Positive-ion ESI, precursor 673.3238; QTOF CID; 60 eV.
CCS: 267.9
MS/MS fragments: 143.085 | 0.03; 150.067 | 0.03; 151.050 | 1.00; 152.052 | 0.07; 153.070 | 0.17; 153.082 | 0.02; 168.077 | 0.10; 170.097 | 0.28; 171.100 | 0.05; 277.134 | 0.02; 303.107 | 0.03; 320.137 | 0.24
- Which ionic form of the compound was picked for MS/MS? [2M+H]+
- Formula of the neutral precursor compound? C19H20N4O2
- Which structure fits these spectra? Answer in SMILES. C1CCOc2cc(C(=O)NC(CN)c3ccc4ccccc4c3)nn21
